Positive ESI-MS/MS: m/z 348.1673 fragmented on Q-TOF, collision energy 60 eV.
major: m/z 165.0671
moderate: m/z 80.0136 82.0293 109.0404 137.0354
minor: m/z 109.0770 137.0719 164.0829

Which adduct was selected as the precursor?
[M+H]+
Fragment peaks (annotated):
165.0671 C8H9N2O2+; 137.0354 C6H5N2O2+; 109.0404 C5H5N2O+; 82.0293 C4H4NO+; 80.0136 C4H2NO+
Deduce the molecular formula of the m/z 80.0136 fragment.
C4H2NO+
What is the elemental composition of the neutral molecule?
C16H21N5O4
What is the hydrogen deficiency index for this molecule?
9
Key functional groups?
amide; pyrazole
Give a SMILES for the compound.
Cn1cc(OC2COCC2NC(=O)c2nn3c(c2C)OCCC3)cn1
